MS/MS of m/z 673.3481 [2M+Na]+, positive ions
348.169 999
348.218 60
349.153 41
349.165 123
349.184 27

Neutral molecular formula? C19H23N3O2. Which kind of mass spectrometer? Bruker timsTOF Pro 2. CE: 40 eV. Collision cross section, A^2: 256.2.
